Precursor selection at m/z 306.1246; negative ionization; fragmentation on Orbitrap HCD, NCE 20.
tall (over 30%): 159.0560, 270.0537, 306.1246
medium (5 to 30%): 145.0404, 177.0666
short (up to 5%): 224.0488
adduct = [M-H]-
candidate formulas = C18H17N3O2 (-0.7 ppm), C10H21N5O4S (+1.5 ppm), C13H20F3N3S (-3.7 ppm); 16 CHNOPSFCl formulas within 5 ppm
formula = C18H17N3O2
smiles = Cc1ccc(C)c(NC(=O)Cn2cnc3ccccc3c2=O)c1
